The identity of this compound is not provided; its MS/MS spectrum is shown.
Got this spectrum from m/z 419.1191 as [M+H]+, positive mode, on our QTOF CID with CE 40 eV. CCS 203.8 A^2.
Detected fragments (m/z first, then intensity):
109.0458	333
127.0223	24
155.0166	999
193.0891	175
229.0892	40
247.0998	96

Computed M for [M+H]+: 419.1191 - 1.0073 = 418.1118
Only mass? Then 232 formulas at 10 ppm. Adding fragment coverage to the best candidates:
C12H19FN10O2S2 +0.1 ppm, 100%
C19H16F6N2O2 +0.5 ppm, 100%
C17H13F3N8O2 +1.1 ppm, 100%
C19H19FN4O4S +1.7 ppm, 100%
Same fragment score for C19H19FN4O4S and C19H16F6N2O2; reported formula C19H19FN4O4S (error +1.7 ppm, RDBE 12).
Fragment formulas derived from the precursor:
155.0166 C7H7O2S+, loss of C12H13FN4O2
109.0458 C7H6F+, loss of C12H14N4O4S; fluorobenzyl
Everything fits COc1ccc(S(=O)(=O)CCC(=O)Nc2ncn(Cc3cccc(F)c3)n2)cc1, a C19H19FN4O4S molecule.
